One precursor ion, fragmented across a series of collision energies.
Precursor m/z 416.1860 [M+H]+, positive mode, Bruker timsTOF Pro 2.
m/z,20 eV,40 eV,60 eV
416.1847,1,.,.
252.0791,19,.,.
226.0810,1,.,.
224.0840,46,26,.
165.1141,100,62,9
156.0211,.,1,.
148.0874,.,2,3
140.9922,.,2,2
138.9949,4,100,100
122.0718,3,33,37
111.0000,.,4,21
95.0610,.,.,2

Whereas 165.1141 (C8H13N4+) is the most intense fragment under gentle conditions, 138.9949 (C7H4ClO+) prevails under harsh ones.
1. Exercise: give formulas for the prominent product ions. 252.0791 C13H15ClNO2+, 224.0840 C12H15ClNO+, 165.1141 C8H13N4+, 138.9949 C7H4ClO+, 122.0718 C6H8N3+, 111.0000 C6H4Cl+
2. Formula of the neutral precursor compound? C21H26ClN5O2
3. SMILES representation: CCC(C)C(NC(=O)c1ccc(Cl)cc1)C(=O)N1CCN(c2cnccn2)CC1
